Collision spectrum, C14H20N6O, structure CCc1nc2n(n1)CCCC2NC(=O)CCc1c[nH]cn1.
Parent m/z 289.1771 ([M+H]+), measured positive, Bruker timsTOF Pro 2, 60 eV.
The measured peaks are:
30-100%	81.0452 [C4H5N2+], 95.0609 [C5H7N2+]
5-30%	123.0564 [C6H7N2O+], 150.1036 [C8H12N3+]
0-5%	68.0497 [C4H6N+], 83.0608 [C4H7N2+]
CCS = 164.2
